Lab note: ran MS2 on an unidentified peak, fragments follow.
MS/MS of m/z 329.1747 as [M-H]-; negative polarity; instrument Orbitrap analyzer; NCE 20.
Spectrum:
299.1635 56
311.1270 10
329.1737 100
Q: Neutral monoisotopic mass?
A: 330.1831
Q: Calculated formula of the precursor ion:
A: C20H25O4-
Q: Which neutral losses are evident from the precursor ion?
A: CH2O (formaldehyde) to 299.1635
Q: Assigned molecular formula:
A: C20H26O4
Q: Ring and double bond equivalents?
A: 8
Q: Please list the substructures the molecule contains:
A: lactone; alcohol; furan
Q: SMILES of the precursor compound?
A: CC1CCC23COC(=O)C2=CC(O)CC3C1(C)CCc1ccoc1
Q: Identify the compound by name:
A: 7-[2-(furan-3-yl)ethyl]-5-hydroxy-7,8-dimethyl-5,6,6a,8,9,10-hexahydro-1H-benzo[d][2]benzofuran-3-one
